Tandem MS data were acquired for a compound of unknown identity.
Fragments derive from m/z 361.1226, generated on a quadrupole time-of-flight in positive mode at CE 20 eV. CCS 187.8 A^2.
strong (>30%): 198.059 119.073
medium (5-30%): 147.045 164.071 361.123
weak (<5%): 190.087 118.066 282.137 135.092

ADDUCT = [M+H]+
NEUTRAL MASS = 360.1144
PRECURSOR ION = C18H21N2O4S+
FRAGMENTS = 198.059 C9H12NO2S+, 147.045 C9H7O2+, 119.073 C8H9N+
FORMULA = C18H20N2O4S
RDBE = 10
GROUPS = amide, aniline nitrogen, sulfonamide, benzene ring
SMILES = S(C)(=O)(=O)Nc1ccccc1C(C)NC(=O)c1ccc2c(c1)COC2
